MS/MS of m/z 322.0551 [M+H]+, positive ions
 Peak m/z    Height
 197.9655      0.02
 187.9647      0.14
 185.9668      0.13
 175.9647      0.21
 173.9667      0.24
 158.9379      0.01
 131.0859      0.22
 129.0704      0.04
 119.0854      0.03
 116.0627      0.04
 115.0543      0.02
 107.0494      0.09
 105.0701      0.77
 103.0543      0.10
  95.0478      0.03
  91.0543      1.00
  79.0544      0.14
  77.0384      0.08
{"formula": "C14H16BrN3O", "fragments": "173.9667 C4H5BrN3+, 131.0859 C10H11+, 105.0701 C8H9+, 91.0543 C7H7+, 79.0544 C6H7+", "rdbe": "8", "smiles": "CC(c1ccccc1)C(CO)Nc1ncc(Br)cn1", "instrument": "Bruker timsTOF Pro 2", "collision_energy": "40 eV", "ccs": "164.0"}
